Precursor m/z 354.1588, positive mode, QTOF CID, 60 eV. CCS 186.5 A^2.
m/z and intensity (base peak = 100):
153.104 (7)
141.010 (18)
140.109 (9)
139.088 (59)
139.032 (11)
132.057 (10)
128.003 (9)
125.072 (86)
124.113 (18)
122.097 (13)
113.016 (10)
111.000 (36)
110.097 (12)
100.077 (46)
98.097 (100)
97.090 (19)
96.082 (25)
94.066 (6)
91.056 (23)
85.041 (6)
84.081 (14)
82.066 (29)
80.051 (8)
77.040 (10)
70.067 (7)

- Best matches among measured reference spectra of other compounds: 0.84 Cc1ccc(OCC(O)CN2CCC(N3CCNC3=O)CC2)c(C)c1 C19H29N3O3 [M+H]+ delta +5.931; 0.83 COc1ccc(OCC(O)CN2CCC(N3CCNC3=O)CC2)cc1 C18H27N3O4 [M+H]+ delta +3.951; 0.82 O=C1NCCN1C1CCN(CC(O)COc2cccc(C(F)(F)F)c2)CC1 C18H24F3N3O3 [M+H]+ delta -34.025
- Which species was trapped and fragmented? [M+H]+
- Neutral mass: 353.1506
- Molecular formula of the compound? C17H24ClN3O3
- Anyone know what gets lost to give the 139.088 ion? C10H14ClNO2
- Deduced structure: O=C1NCCN1C1CCN(CC(O)COc2ccc(Cl)cc2)CC1
